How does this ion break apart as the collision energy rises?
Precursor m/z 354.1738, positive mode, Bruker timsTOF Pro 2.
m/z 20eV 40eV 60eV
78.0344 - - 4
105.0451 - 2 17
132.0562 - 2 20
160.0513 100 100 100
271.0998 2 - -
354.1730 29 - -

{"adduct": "[M+H]+", "fragments": "160.0513 C8H6N3O+; 105.0451 C6H5N2+", "formula": "C19H20FN5O", "smiles": "c1(F)ccccc1NC1CCN(C(=O)c2cnn3ccc(C)nc23)CC1"}
